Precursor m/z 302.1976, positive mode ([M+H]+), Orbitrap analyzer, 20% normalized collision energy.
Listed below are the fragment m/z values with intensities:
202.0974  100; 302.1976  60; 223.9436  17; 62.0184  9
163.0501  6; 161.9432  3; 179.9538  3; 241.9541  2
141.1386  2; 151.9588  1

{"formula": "C16H23N5O", "smiles": "CC(CNC(=O)c1ccc2cc[nH]c2n1)N1CCN(C)CC1"}
